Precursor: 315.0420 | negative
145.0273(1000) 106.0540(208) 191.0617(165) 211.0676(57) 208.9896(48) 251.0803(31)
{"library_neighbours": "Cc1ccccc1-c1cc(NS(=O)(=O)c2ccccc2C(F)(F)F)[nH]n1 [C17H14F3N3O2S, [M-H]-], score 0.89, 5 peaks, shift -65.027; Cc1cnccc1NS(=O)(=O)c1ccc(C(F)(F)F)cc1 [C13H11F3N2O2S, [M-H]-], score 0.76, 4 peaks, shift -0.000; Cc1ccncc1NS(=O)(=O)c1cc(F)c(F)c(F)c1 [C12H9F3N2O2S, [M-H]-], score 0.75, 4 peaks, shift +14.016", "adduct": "[M-H]-", "neutral_mass": "316.0493", "formula": "C13H11F3N2O2S", "fragments": "208.9896 C7H4F3O2S-; 145.0273 C7H4F3-; 106.0540 C6H6N2-", "rdbe": "8", "smiles": "Cc1ccncc1NS(=O)(=O)c1ccccc1C(F)(F)F", "instrument": "Bruker timsTOF Pro 2", "collision_energy": "40 eV", "ccs": "159.3"}
